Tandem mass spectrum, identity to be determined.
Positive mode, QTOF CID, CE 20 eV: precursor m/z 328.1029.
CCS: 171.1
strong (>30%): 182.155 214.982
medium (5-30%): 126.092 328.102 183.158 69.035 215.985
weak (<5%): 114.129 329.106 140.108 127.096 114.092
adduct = [M+H]+
neutral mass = 327.0946
precursor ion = C14H23BrN3O+
fragments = 214.982 C7H8BrN2O+, 182.155 C11H20NO+, 126.092 C7H12NO+
formula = C14H22BrN3O
rdbe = 5
groups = amide; pyrazole; aryl bromide
smiles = CCN(CCC1CC1)C(=O)CC(C)n1cc(Br)cn1
name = 3-(4-bromo-1H-pyrazol-1-yl)-N-(2-cyclopropylethyl)-N-ethylbutanamide
